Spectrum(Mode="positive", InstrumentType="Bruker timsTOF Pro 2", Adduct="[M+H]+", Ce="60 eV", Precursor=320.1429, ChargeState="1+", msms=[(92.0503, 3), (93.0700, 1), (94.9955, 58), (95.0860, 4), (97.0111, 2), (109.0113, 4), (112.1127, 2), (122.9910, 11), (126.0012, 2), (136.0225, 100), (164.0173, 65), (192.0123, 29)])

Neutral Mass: 319.1354
Fragments: 192.0123 C9H6NO2S+, 164.0173 C8H6NOS+, 136.0225 C7H6NS+, 95.0860 C7H11+
Formula: C16H21N3O2S
Smiles: Cc1nc(-c2cc(C(=O)N3CCCC(C)C3CN)co2)cs1
Name: 1-{3-methyl-1-[5-(2-methyl-1,3-thiazol-4-yl)furan-3-carbonyl]piperidin-2-yl}methanamine
